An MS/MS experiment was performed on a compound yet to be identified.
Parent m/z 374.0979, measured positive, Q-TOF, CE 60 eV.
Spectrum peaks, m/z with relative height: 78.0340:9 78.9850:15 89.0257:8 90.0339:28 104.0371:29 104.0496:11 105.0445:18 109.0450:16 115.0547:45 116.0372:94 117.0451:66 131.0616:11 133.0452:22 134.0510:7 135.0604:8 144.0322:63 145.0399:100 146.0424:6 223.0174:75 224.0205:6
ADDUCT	[M+H]+
FORMULA	C18H16FN3O3S
SMILES	CS(=O)(=O)c1nc(C(=O)NC2(c3ccccc3F)CC2)c2ccccn12
